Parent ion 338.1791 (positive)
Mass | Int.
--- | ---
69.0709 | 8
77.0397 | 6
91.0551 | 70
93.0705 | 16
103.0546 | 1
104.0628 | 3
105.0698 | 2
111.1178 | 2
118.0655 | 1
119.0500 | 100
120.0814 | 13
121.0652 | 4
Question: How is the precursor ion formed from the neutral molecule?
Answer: [M+H]+
Question: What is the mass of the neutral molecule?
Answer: 337.1712
Question: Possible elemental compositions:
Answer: C18H25ClFN3 (-0.8 ppm), C18H27NO3S (+2.0 ppm), C14H27NO8 (-5.5 ppm); 31 CHNOPSFCl formulas within 10 ppm
Question: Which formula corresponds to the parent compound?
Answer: C18H27NO3S
Question: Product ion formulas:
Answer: 120.0814 C8H10N+; 119.0500 C8H7O+; 93.0705 C7H9+; 91.0551 C7H7+; 69.0709 C5H9+
Question: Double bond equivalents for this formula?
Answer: 6
Question: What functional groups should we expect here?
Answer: amide, sulfone, benzene ring
Question: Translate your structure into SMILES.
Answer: CCC1CCC(C(=O)NCc2ccccc2CS(C)(=O)=O)CC1
Question: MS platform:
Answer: Bruker timsTOF Pro 2
Question: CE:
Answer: 60 eV
Question: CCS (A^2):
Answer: 183.2
